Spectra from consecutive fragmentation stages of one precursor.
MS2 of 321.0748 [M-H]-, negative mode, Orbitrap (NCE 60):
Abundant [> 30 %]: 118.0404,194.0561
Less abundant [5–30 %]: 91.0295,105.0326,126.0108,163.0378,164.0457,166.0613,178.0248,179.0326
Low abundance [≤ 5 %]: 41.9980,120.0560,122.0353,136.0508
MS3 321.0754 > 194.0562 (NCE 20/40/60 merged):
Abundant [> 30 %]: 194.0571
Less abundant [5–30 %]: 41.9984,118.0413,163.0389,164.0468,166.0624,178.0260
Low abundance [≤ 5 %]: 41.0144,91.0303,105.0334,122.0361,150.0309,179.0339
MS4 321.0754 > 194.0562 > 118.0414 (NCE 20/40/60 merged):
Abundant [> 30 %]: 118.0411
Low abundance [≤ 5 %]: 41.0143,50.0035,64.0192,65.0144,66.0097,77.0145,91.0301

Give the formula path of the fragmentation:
C14H14ClN4O3- -(C6H6ClN)-> C8H8N3O3- -(C2H4O3)-> C6H4N3-
{"formula": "C14H15ClN4O3", "smiles": "COCc1cc(=O)n(CC(=O)Nc2ccc(Cl)cc2)c(N)n1", "name": "2-[2-AMINO-4-(METHOXYMETHYL)-6-OXO-1,6-DIHYDROPYRIMIDIN-1-YL]-N-(4-CHLOROPHENYL)ACETAMIDE"}
